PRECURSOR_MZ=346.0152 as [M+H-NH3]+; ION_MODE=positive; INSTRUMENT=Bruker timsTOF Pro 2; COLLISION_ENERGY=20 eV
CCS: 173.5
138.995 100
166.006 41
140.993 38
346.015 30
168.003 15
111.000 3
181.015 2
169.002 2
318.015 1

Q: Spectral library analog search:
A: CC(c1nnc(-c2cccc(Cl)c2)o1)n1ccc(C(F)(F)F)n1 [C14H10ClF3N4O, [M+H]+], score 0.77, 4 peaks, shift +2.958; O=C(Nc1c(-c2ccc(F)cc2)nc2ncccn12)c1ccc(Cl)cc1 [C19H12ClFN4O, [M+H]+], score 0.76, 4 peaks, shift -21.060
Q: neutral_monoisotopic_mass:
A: 362.0337
Q: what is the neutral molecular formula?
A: C16H12Cl2N4O2
Q: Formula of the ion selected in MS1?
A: C16H10Cl2N3O2+
Q: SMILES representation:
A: NC(=O)c1ccc(Cl)cc1NCc1noc(-c2cccc(Cl)c2)n1
